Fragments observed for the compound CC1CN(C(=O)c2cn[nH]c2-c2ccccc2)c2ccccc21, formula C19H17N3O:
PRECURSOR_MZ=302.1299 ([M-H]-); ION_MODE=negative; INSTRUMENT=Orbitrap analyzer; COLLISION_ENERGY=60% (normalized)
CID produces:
65.9979:5 101.0391:7 114.0468:17 117.0340:7 130.0655:100 132.0812:54 142.0529:12 171.0554:7
